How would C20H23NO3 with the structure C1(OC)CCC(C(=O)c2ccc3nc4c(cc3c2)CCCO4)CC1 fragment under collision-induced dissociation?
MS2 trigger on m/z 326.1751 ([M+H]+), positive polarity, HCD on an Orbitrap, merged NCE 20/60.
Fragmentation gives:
m/z;rel. int.
326.175;100.0
186.055;45.9
185.048;30.7
157.052;23.2
81.070;15.1
298.144;13.0
212.071;7.3
158.060;5.9
71.049;5.7
194.060;5.0
167.073;4.0
185.084;3.7
